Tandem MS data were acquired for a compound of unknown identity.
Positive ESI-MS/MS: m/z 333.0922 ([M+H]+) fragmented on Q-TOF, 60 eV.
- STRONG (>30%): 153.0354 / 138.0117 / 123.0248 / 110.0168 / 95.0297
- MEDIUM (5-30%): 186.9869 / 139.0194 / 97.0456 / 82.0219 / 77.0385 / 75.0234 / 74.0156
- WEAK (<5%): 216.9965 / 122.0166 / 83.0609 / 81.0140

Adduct [M+H]+ -> M = 333.0922 - 1.0073 = 332.0849 Da
Q: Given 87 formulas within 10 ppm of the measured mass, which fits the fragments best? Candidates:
C14H13FN6OS -1.9 ppm, 100%
C13H17FN2O5S +2.1 ppm, 100%
C15H14FN4O2P +3.3 ppm, 100%
Both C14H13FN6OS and C13H17FN2O5S rationalize the MS/MS pattern to the same extent, and the correct formula is C13H17FN2O5S (+2.1 ppm, RDBE 6).
Main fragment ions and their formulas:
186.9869 C7H4FO3S+, loss of C6H14N2O2
153.0354 C8H6FO2+, loss of C5H12N2O3S
138.0117 C7H3FO2+, loss of C6H15N2O3S
123.0248 C7H4FO+, loss of C6H14N2O4S
110.0168 C6H3FO+, loss of C7H15N2O4S
95.0297 C6H4F+, loss of C7H14N2O5S
75.0234 C6H3+, loss of C7H15FN2O5S
The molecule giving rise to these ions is COC(=O)c1ccc(F)cc1S(=O)(=O)N(C)CC(=O)N(C)C (C13H17FN2O5S).
